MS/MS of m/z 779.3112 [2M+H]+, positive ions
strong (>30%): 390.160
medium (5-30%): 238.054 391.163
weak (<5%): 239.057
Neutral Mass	389.1522
Formula	C18H23N5O3S
Rdbe	10
Instrument	Bruker timsTOF Pro 2
Collision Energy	40 eV
Ccs	266.9
